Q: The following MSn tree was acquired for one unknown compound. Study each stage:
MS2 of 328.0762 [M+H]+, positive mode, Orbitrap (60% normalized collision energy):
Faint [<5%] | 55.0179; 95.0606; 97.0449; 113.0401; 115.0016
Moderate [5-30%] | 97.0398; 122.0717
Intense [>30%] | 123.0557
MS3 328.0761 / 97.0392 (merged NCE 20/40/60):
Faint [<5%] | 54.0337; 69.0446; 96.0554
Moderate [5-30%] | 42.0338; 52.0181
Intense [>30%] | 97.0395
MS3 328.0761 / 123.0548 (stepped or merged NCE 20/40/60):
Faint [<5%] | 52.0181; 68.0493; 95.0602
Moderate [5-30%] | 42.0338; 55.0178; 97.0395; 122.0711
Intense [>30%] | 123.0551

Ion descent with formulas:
C13H15FN3O4S+, minus C9H10FNO3S gives C4H5N2O+
C13H15FN3O4S+, minus C7H8FNO3S gives C6H7N2O+
What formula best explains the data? C13H14FN3O4S. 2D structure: COc1ccc(F)cc1S(=O)(=O)NCCn1ncccc1=O.
